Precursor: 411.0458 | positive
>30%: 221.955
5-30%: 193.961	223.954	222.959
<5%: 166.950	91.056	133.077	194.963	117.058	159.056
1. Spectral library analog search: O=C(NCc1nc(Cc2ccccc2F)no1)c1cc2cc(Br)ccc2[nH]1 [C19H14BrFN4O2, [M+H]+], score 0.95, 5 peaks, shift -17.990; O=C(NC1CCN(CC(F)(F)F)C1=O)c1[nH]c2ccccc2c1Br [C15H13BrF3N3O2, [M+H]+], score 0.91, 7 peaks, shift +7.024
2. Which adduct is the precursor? [M+H]+
3. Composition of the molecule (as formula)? C19H15BrN4O2
4. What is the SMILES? O=C(NCc1nc(Cc2ccccc2)no1)c1[nH]c2ccccc2c1Br
5. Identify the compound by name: N-[(3-benzyl-1,2,4-oxadiazol-5-yl)methyl]-3-bromo-1H-indole-2-carboxamide
6. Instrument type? Bruker timsTOF Pro 2
7. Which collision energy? 40 eV
8. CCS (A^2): 186.5
